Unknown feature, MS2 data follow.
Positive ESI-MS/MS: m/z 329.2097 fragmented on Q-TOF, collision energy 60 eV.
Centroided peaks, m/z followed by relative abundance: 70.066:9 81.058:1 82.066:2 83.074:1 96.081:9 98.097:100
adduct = [M+H]+
formula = C17H24N6O
smiles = CN1CCCC(N2CCN(c3nccc4c(=O)[nH]cnc34)CC2)C1
